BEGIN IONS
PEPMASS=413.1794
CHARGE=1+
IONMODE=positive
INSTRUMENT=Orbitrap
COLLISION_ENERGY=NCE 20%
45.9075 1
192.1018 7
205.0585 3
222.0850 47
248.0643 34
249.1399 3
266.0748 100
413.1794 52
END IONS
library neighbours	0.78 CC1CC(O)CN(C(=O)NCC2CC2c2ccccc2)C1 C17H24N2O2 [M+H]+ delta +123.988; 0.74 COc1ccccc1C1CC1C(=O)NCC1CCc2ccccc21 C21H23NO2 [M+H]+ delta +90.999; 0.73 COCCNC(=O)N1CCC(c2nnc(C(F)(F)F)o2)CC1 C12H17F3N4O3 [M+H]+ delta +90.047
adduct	[M+H]+
formula	C19H23F3N4O3
precursor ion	C19H24F3N4O3+
fragments	248.0643 C9H9F3N3O2+; 222.0850 C8H11F3N3O+; 205.0585 C8H8F3N2O+; 192.1018 C11H14NO2+
smiles	CCCCOc1ccc(NC(=O)N2CCC(c3nnc(C(F)(F)F)o3)CC2)cc1
